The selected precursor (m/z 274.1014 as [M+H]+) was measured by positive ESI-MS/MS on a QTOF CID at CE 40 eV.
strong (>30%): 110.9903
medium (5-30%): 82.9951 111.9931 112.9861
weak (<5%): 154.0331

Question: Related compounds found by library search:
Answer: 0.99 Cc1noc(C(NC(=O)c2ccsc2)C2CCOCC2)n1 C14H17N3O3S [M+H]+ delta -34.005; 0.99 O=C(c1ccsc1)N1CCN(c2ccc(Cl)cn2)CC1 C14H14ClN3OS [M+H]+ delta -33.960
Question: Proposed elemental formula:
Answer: C14H15N3OS
Question: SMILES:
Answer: O=C(c1ccsc1)N1CCN(c2ccccn2)CC1
